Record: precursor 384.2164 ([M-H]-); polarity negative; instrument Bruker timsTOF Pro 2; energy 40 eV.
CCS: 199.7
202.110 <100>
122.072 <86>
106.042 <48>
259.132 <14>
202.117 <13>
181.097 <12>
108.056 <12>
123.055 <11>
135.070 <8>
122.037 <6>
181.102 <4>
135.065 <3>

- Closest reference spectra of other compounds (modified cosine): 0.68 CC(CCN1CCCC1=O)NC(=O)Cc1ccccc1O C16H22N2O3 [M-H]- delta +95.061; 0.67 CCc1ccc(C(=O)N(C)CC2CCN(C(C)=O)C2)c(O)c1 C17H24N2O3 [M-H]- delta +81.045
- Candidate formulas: C14H30F3N7S (+0.3 ppm), C19H27N7O2 (+2.7 ppm), C16H31N7O2S (-6.0 ppm), C14H27F4N7O (+6.1 ppm), C20H32FNO5 (-7.2 ppm); 46 CHNOPSFCl formulas within 10 ppm
- Chemical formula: C19H27N7O2
- Annotation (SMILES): Cc1cc(C)nc(-n2nc(C)cc2NC(=O)CNC2CCCCC2C(N)=O)n1
